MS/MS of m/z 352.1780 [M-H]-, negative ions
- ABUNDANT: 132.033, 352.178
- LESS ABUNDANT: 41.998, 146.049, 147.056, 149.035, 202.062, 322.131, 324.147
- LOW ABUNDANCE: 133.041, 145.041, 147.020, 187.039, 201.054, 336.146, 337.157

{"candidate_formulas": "C10H25FN9O2P (0.0 ppm), C19H23N5O2 (+0.3 ppm), C16H32FNO2S2 (-1.6 ppm), C16H24FN5O3 (-2.9 ppm); 18 CHNOPSFCl formulas within 5 ppm", "formula": "C19H23N5O2", "fragments": "324.147 C17H18N5O2-; 322.131 C17H16N5O2-; 202.062 C10H8N3O2-; 146.049 C8H6N2O-; 132.033 C7H4N2O-", "groups": "amide; benzene ring; piperidine; imidazole; pyrazole", "smiles": "c12cc(C(=O)N3CCC(c4cnn(CC)c4)CC3)ccc1[nH]c(=O)n2C", "instrument": "Orbitrap ID-X, MSn scans merged into one pseudo-MS2", "collision_energy": "NCE 20/40/60 merged"}
